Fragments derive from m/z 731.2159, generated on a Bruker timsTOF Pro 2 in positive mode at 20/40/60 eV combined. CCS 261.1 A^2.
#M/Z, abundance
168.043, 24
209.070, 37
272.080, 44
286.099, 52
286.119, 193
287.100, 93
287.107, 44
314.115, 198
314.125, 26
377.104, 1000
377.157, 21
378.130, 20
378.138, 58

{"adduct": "[2M+Na]+", "formula": "C18H18N4O2S", "groups": "amide; benzene ring; pyridine; pyrazole", "smiles": "Cc1c(C(=O)Nc2ccccc2CS(C)=O)cnn1-c1ccccn1"}
